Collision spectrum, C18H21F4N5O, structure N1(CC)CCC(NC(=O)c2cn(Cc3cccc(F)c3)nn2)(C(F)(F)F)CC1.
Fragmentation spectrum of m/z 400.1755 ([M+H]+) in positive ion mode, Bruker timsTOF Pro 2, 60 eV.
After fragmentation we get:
1) ion 166.0846: 100 <C7H11F3N+>
2) ion 109.0455: 52
3) ion 223.1057: 40 <C9H14F3N2O+>
4) ion 152.0689: 32 <C6H9F3N+>
5) ion 132.0629: 13 <C6H8F2N+>
6) ion 150.0537: 11 <C6H7F3N+>
7) ion 180.0998: 9 <C8H13F3N+>
8) ion 83.0295: 7
9) ion 70.0653: 6 <C4H8N+>
10) ion 146.0784: 6 <C7H10F2N+>
11) ion 138.0531: 6 <C5H7F3N+>
12) ion 219.0741: 4
13) ion 103.0360: 4 <C5H5F2+>
14) ion 148.0564: 4 <C6H8F2NO+>
15) ion 207.1108: 3 <C9H14F3N2+>
16) ion 178.0846: 3 <C8H11F3N+>
CCS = 198.4
